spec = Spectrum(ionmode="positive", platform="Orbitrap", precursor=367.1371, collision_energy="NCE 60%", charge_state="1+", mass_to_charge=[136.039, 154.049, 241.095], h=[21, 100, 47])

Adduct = [M+Na]+
Candidate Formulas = C14H24ClF3N2O2 (+0.1 ppm), C17H20N4O4 (-1.7 ppm), C9H22ClFN8O3 (-2.5 ppm), C11H26Cl2N6O2 (-4.5 ppm), C14H21FN4O5 (-5.0 ppm); 31 CHNOPSFCl formulas within 5 ppm
Formula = C17H20N4O4
Fragments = 241.095 C12H14N2NaO2+, 136.039 C7H6NO2+
Smiles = COc1nccnc1OC1CCCN(C(=O)c2cccn(C)c2=O)C1
